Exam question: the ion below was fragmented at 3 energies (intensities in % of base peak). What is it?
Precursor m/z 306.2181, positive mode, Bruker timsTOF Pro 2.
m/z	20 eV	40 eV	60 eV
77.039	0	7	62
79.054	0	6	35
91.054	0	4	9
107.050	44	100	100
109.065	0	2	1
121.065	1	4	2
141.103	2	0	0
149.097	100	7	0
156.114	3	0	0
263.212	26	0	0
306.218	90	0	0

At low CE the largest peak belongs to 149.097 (C10H13O+); by high CE, 107.050 (C7H7O+) is largest.
Ionization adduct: [M+H]+. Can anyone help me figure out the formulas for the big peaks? 263.212 C16H27N2O+; 149.097 C10H13O+; 107.050 C7H7O+; 79.054 C6H7+; 77.039 C6H5+. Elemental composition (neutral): C17H27N3O2. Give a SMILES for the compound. CC(C)Oc1ccccc1CN1CCCCC1CNC(N)=O.
